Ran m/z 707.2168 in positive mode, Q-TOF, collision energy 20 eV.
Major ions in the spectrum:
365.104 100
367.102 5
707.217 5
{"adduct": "[2M+Na]+", "formula": "C19H19ClN2O2"}
